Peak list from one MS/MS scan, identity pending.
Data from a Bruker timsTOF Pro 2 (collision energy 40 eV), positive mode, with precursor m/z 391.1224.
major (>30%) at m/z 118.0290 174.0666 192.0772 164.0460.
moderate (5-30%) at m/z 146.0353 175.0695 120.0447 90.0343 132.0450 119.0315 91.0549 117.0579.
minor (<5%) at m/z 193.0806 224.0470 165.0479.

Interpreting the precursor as [M+H]+ gives M = 391.1224 - 1.0073, i.e. 390.1151 Da.
10 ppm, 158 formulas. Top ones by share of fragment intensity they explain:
C15H17F3N4O5 0.0 ppm, 100%
C13H14N10O5 +0.7 ppm, 100%
C16H21F3N4S2 -2.2 ppm, 100%
C18H16F2N4O4 +3.0 ppm, 100%
Product-ion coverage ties C18H16F2N4O4 with C13H14N10O5; formula assigned as C18H16F2N4O4 (+3.0 ppm, RDBE 12).
How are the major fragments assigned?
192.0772 C9H10N3O2+, loss of C9H7F2NO2
174.0666 C9H8N3O+, loss of C9H9F2NO3
164.0460 C7H6N3O2+, loss of C11H11F2NO2
146.0353 C7H4N3O+, loss of C11H13F2NO3
120.0447 C7H6NO+, loss of C11H11F2N3O3
118.0290 C7H4NO+, loss of C11H13F2N3O3
90.0343 C6H4N+, loss of C12H13F2N3O4
Top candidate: {[2-(difluoromethoxy)phenyl]carbamoyl}methyl 1-ethyl-1H-1,2,3-benzotriazole-5-carboxylate, C18H16F2N4O4, SMILES CCn1nnc2cc(C(=O)OCC(=O)Nc3ccccc3OC(F)F)ccc21
